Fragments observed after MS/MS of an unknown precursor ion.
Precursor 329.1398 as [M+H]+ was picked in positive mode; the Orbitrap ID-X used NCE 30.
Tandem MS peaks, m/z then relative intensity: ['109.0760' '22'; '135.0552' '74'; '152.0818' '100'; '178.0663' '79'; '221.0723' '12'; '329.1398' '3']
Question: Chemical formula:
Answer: C17H17FN4O2
Question: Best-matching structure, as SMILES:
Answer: Cc1cccnc1NC(=O)NC1CC(=O)N(c2cccc(F)c2)C1
